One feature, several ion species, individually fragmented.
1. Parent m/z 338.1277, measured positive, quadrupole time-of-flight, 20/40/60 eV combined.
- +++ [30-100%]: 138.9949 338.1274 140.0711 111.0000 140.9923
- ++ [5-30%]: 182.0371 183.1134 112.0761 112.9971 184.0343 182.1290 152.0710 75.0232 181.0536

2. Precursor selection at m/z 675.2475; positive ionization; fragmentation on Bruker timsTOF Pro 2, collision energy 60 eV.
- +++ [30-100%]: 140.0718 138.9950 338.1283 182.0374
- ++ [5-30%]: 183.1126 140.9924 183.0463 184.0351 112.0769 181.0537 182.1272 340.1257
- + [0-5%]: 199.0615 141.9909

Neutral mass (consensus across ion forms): 337.1204 from 338.1277 as [M+H]+, 337.1201 from 675.2475 as [2M+H]+
{"formula": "C16H20ClN3O3", "fragments": "from the [M+H]+ precursor, 183.1134 C9H15N2O2+; 182.0371 C9H9ClNO+; 140.0711 C7H10NO2+; 138.9949 C7H4ClO+; 111.0000 C6H4Cl+", "smiles": "c1cccc(Cl)c1C(=O)NCCNC(=O)C1CCN(C)C(=O)C1"}
